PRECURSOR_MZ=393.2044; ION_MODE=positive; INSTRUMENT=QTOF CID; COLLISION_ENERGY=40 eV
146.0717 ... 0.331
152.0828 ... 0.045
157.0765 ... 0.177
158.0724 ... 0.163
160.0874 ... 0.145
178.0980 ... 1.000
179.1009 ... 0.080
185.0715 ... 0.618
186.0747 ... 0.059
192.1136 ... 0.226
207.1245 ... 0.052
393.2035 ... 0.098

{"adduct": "[M+H]+", "neutral_mass": "392.1961", "formula": "C21H24N6O2", "smiles": "c1(N2CC(OC)CC2CNC(=O)c2ccc(Cn3cccn3)cc2)ccncn1"}
